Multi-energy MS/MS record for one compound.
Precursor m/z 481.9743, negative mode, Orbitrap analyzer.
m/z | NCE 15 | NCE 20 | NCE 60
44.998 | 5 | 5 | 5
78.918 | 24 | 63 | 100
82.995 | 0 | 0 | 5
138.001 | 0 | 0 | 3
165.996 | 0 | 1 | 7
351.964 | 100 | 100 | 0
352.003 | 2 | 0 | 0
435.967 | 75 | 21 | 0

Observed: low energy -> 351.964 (C14H11BrNO3S-) base peak; high energy -> 78.918 (Br-) base peak.
Question: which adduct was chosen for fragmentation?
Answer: [M+HCOO]-
Question: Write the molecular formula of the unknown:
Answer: C18H16BrNO3S2
Question: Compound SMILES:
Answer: COc1ccc(Br)c(C(=O)NCC(O)(c2ccsc2)c2cccs2)c1
